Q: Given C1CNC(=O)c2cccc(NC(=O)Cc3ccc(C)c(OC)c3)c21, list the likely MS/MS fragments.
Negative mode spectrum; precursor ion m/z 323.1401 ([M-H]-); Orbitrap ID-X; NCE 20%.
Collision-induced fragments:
>30% | 187.0507	323.1396
5-30% | 135.0810	161.0600	161.0723
